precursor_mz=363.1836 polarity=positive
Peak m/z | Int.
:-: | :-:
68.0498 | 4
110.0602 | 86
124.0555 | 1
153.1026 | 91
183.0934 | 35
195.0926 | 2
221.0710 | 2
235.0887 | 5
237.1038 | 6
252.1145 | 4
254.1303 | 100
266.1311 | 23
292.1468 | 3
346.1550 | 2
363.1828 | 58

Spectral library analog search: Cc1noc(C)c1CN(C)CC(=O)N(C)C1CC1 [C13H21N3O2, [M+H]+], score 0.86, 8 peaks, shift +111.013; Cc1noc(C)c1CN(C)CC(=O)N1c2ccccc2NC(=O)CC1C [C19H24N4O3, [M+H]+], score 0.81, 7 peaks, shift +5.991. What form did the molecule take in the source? [M+H]+. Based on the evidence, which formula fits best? C18H23FN4O3. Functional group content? amide, tertiary amine, benzene ring, aryl fluoride. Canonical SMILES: Cc1noc(C)c1CN(C)CC(=O)N(CCC(N)=O)c1ccc(F)cc1. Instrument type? Bruker timsTOF Pro 2. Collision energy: 20 eV. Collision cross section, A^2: 182.1.
